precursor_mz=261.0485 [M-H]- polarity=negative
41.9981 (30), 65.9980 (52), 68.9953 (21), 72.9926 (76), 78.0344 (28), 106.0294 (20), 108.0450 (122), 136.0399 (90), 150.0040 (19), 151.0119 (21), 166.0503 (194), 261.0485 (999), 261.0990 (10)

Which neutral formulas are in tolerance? C8H6N8O3 (-1.9 ppm), C6H16FN2O4PS (+2.0 ppm), C10H9F3N2O3 (-2.9 ppm), C8H9ClF2N6 (+4.8 ppm); 18 CHNOPSFCl formulas within 5 ppm. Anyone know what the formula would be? C10H9F3N2O3. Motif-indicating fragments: 41.9981 = cyanate. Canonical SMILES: O=C(Nc1cc(C(F)(F)F)no1)C1C2COCC21. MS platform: Orbitrap ID-X. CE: NCE 20/45/60 merged.
